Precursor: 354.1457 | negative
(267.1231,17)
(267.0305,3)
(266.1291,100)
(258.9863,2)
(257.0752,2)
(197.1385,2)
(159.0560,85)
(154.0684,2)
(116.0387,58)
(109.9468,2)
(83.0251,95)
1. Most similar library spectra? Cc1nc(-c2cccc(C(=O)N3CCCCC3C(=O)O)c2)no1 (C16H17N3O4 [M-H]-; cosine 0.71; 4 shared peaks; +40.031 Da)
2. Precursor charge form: [M-H]-
3. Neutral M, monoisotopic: 355.1532
4. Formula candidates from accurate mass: C19H21N3O4 (-0.6 ppm), C18H24F2NO2P (+4.8 ppm), C12H26FN5O2S2 (+5.0 ppm), C19H21F4NO (-8.3 ppm), C14H27FNO6P (-8.5 ppm); 61 CHNOPSFCl formulas within 10 ppm
5. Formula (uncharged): C19H21N3O4
6. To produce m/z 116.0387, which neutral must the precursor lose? C12H16NO4
7. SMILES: Cc1nc(-c2cccc(C(=O)N3C(C(=O)O)CC4CCCCC43)c2)no1
8. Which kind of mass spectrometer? Bruker timsTOF Pro 2
9. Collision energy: 60 eV
10. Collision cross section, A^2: 195.8
